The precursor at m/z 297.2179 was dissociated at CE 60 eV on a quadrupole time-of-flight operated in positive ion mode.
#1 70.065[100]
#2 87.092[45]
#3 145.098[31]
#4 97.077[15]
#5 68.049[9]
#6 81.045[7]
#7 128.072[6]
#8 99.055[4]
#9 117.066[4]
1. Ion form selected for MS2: [M+H]+
2. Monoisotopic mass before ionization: 296.2100
3. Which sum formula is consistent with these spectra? C16H28N2O3
4. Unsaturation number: 4
5. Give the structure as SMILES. CCC(=O)N1CCC(NC(=O)COC2CCCC(C)C2)C1
